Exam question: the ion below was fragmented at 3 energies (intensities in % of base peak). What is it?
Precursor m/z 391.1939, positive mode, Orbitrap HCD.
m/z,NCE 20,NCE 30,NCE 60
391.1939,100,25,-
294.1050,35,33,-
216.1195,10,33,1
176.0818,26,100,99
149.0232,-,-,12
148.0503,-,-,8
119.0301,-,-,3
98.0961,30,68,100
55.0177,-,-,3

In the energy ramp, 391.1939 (C20H25F2N4O2+) starts as the base peak and 98.0961 (C6H12N+) ends as it.
adduct: [M+H]+
formula: C20H24F2N4O2
smiles: C1CC1c1cn2nc(OCC3CCN(C(=O)C4CC(F)(F)C4)CC3)ccc2n1
